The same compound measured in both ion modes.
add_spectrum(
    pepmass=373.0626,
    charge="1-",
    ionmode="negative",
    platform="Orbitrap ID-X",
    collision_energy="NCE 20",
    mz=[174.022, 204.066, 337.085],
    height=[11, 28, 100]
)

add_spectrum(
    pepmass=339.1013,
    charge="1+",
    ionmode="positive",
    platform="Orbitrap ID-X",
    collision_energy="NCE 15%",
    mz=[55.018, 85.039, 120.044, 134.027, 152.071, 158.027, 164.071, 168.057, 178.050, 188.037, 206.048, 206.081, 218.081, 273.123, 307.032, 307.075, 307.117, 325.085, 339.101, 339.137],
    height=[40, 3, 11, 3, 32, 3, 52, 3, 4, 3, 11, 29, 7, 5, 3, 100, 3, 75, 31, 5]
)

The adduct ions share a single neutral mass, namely 338.0932 from 373.0626 as [M+Cl]-, 338.0940 from 339.1013 as [M+H]+.
FORMULA	C15H18N2O5S
FRAGMENTS	from the [M+H]+ precursor, 325.085 C14H17N2O5S+; 307.075 C14H15N2O4S+; 164.071 C9H10NO2+; 152.071 C8H10NO2+; 55.018 C3H3O+
SMILES	COC(=O)c1ccc(NC(=O)C2CN(S(=O)(=O)C3CC3)C2)cc1
